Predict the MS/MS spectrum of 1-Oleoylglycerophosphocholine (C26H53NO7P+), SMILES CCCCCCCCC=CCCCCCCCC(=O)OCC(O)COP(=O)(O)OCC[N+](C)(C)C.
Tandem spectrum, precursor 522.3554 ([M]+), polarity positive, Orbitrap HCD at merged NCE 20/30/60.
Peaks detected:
60.080 15
71.073 4
86.096 46
104.107 75
124.999 24
184.073 100
258.110 2
444.311 10
504.344 4
522.355 33
